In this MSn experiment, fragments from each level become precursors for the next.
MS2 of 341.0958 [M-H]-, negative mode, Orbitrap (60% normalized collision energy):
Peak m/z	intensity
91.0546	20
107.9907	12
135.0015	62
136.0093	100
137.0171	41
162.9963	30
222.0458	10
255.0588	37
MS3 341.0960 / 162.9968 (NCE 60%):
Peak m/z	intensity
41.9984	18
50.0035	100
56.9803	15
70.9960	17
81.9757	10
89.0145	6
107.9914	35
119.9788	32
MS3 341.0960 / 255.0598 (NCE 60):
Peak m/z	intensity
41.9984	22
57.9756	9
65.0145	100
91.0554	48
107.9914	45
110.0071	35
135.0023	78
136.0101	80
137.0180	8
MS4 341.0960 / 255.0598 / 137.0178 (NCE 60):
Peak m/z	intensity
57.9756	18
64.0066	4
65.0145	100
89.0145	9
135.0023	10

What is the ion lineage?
C18H17N2O3S-, minus C11H14O2 gives C7H3N2OS-
C18H17N2O3S-, minus C4H6O2 gives C14H11N2OS-, minus C8H6O gives C6H5N2S-
Formula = C18H18N2O3S
Smiles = Cc1c(C(=O)OC(C)C)sc(NC(=O)Cc2ccccc2)c1C#N
Name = isopropyl 4-cyano-3-methyl-5-[(phenylacetyl)amino]-2-thiophenecarboxylate
